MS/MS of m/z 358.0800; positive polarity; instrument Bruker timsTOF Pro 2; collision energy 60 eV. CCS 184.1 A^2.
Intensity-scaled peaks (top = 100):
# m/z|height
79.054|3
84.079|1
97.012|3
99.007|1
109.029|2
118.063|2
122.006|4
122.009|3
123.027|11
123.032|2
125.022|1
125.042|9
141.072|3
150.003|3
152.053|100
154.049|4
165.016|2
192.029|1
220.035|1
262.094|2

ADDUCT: [M+H]+
FORMULA: C16H15N5OS2
SMILES: O=c1c2sccc2n2c(CN3CCc4sccc4C3)nnc2n1C
